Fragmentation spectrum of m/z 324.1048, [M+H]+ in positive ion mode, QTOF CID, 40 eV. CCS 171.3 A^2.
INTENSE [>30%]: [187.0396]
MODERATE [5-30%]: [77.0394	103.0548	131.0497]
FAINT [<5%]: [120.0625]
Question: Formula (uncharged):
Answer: C16H15F2NO4
Question: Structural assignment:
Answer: O=C(c1ccc(Oc2ccccc2)o1)N1CC(F)(F)CC1CO
